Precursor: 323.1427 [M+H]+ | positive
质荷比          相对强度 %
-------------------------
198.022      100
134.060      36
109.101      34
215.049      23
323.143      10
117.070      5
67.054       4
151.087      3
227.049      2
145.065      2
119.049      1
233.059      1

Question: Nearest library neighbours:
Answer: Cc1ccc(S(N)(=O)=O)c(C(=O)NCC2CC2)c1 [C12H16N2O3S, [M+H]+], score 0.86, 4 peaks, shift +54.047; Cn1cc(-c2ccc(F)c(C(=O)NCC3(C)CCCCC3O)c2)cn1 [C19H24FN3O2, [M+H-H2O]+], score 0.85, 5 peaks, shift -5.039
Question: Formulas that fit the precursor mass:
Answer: C16H22N2O3S (+1.0 ppm), C14H24FO5P (+2.7 ppm), C9H16F6N6 (+4.2 ppm), C13H20F2N2O5 (+4.3 ppm); 23 CHNOPSFCl formulas within 5 ppm
Question: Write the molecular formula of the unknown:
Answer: C16H22N2O3S
Question: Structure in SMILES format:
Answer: NS(=O)(=O)Cc1cccc(C(=O)NC2CC23CCCCC3)c1
Question: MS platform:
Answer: Orbitrap ID-X
Question: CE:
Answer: 20% (normalized)
